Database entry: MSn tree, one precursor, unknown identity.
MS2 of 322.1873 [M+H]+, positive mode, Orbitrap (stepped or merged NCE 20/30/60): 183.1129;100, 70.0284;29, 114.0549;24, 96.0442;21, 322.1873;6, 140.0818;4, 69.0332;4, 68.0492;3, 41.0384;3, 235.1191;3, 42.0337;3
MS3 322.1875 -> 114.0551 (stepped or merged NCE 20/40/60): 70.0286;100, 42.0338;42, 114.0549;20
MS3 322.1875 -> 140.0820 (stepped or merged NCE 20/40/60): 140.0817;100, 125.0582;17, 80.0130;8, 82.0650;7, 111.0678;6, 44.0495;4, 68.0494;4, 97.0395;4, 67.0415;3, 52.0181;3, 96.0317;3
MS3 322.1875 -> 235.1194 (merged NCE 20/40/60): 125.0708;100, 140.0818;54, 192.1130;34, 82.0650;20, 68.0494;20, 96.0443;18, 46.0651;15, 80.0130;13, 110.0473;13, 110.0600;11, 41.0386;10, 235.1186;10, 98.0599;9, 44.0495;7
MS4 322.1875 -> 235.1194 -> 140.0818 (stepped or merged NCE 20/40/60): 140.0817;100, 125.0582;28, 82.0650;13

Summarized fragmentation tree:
C15H24N5O3+ -(C10H16N4O)-> C5H8NO2+
C15H24N5O3+ -(C9H14N2O2)-> C6H10N3O+
C15H24N5O3+ -(C4H9NO)-> C11H15N4O2+ -(C5H5NO)-> C6H10N3O+
{"formula": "C15H23N5O3", "smiles": "CN(C)c1ccc(OC2CCN(C(=O)N3CCOCC3)C2)nn1"}
